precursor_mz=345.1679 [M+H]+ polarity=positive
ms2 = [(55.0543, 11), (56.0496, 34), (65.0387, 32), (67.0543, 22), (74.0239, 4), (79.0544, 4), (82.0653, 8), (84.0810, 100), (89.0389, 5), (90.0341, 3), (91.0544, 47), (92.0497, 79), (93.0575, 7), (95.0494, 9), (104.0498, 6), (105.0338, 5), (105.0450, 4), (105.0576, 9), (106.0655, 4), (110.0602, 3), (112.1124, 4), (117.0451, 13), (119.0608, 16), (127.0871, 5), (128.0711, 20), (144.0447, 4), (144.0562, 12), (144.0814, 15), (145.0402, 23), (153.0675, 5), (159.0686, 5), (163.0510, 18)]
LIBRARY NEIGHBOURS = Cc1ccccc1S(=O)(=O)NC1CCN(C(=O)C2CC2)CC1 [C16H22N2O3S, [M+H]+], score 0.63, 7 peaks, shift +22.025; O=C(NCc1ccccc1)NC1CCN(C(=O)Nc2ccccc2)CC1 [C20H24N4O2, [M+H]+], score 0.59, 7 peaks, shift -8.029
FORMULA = C16H20N6O3
FRAGMENTS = 92.0497 C6H6N+, 84.0810 C5H10N+, 56.0496 C3H6N+
DIAGNOSTIC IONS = 84.0810 = tetrahydropyridinium (piperidine type)
SMILES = CCOC(=O)N1CCC(NC(=O)c2nnn(-c3ccccc3)n2)CC1
INSTRUMENT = Orbitrap ID-X
COLLISION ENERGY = NCE 60
